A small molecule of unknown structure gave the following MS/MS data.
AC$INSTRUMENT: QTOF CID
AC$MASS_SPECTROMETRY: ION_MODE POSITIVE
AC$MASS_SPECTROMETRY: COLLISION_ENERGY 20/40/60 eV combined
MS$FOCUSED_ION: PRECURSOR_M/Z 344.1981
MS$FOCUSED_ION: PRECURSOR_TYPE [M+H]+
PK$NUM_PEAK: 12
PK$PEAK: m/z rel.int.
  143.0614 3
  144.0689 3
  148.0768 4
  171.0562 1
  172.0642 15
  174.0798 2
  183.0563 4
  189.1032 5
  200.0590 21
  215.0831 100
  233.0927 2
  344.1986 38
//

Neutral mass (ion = [M+H]+): 344.1981 - 1.0073 = 343.1908 Da.
Candidates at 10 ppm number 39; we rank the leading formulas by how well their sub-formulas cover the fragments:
C19H25N3O3 +3.6 ppm, 100%
C14H26ClN7O +6.1 ppm, 79%
C12H25N9OS +1.6 ppm, 71%
C10H27FN7O3P +3.3 ppm, 70%
C9H23F2N9O3 +4.8 ppm, 70%
The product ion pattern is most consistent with C19H25N3O3 (mass error +3.6 ppm, RDBE 9).
Formulas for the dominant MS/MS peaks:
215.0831 C12H11N2O2+, loss of C7H15NO
200.0590 C11H8N2O2+, loss of C8H18NO
189.1032 C11H13N2O+, loss of C8H13NO2
183.0563 C11H7N2O+, loss of C8H19NO2
172.0642 C10H8N2O+, loss of C9H18NO2
In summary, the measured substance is COc1ccccc1-n1ncc(C(=O)NC(CO)C2CCCC2)c1C, of composition C19H25N3O3.
